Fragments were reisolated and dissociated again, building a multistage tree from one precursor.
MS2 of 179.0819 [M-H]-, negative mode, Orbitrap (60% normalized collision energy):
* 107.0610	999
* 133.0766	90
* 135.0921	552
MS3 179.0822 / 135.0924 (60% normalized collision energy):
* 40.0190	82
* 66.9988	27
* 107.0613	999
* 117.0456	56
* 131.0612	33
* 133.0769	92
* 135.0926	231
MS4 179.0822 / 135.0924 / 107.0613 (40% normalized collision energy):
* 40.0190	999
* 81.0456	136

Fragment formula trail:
C9H11N2O2-, minus CO2 gives C8H11N2-, minus C2H4 gives C6H7N2-
formula	C9H12N2O2
smiles	c1(CC(=O)O)n[nH]c2c1CCCC2
name	2-(4,5,6,7-tetrahydro-1H-indazol-3-yl)acetic acid
